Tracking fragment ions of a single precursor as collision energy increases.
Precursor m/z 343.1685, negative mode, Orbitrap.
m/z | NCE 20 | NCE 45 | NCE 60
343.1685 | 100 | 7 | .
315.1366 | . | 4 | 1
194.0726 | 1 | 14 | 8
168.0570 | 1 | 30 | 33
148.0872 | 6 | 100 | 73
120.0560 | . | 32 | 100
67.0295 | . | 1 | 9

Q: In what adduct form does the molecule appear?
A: [M-H]-
Q: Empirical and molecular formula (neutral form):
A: C17H21FN6O
Q: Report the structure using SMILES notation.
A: Cc1nc(N2CCN(c3cc(C4CCC4)ncn3)CC2)[nH]c(=O)c1F
